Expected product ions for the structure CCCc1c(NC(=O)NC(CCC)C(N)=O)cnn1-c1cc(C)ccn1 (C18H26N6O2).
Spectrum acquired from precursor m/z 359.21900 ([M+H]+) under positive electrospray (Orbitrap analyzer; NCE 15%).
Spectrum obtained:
- strong (above 30% of base peak): 314.19781 243.12424
- medium (5-30%): 117.10201 342.19244 72.08049 359.21722 149.05936 247.14435
- weak (below 5%): 217.14539
